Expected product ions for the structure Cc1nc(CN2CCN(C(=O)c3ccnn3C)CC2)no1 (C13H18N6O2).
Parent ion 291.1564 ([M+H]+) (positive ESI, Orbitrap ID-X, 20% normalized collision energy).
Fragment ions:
Dominant (over 30%) at m/z 207.1241.
Intermediate (5 to 30%) at m/z 109.0397, 152.0817, 291.1561.
